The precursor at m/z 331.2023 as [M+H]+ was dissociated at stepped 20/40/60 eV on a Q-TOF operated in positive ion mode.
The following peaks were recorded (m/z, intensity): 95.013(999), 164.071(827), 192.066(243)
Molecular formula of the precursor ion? C19H27N2O3+
Deduce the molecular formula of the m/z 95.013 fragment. C5H3O2+
Fragment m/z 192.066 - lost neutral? C9H17N
Formula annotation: C19H26N2O3
Rings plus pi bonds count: 8
Moieties: amide, pyrrolidine, furan
Which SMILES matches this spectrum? O=C(NC1CC1C1CCCCC1)C1CCCN1C(=O)c1ccco1
